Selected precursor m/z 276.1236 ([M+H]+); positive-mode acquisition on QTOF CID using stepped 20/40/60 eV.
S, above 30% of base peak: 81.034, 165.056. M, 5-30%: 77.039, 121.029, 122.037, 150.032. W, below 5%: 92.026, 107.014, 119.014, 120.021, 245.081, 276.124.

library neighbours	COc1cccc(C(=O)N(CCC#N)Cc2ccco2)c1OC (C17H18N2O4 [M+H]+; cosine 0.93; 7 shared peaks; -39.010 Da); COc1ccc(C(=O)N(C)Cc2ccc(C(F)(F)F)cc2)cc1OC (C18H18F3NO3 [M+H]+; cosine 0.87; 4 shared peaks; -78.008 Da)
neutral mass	275.1158
candidate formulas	C15H17NO4 (+2.1 ppm), C13H19F2NOS (+2.8 ppm), C16H18FNS (+7.0 ppm); 18 CHNOPSFCl formulas within 10 ppm
formula	C15H17NO4
fragments	165.056 C9H9O3+; 122.037 C7H6O2+; 121.029 C7H5O2+; 81.034 C5H5O+; 77.039 C6H5+
smiles	c1coc(CN(C)C(=O)c2cccc(OC)c2OC)c1
name	N-[(furan-2-yl)methyl]-2,3-dimethoxy-N-methylbenzamide
